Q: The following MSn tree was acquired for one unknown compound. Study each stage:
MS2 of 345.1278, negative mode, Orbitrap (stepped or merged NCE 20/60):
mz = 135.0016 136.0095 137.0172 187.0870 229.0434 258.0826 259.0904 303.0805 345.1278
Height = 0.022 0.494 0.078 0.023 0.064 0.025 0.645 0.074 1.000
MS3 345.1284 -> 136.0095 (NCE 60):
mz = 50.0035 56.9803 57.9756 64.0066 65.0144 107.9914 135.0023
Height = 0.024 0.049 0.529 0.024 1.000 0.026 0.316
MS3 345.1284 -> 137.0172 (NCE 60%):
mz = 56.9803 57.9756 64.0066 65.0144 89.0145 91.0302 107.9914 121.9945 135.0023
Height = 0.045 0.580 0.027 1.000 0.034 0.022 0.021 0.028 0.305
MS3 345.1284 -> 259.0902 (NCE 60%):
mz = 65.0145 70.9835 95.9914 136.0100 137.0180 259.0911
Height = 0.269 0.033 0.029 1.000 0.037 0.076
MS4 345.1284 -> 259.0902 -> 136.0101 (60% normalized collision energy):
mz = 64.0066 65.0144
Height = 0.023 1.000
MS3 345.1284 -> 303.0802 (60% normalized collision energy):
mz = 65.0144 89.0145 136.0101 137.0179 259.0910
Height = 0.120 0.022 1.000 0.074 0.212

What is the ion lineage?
C18H21N2O3S- -(C12H17O3)-> C6H4N2S-
C18H21N2O3S- -(C12H16O3)-> C6H5N2S-
C18H21N2O3S- -(C4H6O2)-> C14H15N2OS- -(C8H11O)-> C6H4N2S-
C18H21N2O3S- -(C3H6)-> C15H15N2O3S-
1. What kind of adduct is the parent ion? [M-H]-
2. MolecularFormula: C18H22N2O3S
3. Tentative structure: Cc1c(C(=O)OC(C)C)sc(NC(=O)C2CC3CCC2C3)c1C#N
